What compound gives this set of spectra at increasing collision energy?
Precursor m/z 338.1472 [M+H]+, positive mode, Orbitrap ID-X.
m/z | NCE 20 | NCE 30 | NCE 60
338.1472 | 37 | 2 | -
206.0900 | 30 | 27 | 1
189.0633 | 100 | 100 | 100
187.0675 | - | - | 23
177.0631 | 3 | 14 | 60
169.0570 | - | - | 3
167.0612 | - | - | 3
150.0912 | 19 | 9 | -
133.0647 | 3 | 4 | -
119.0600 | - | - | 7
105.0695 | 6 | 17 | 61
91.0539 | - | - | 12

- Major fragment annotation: 206.0900 C8H11F3N3+, 189.0633 C8H8F3N2+, 177.0631 C7H8F3N2+, 150.0912 C9H12NO+, 105.0695 C8H9+, 91.0539 C7H7+
- Which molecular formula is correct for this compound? C17H18F3N3O
- Enter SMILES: Cc1cc(C(F)(F)F)nc(CCNC(=O)CCc2ccccc2)n1
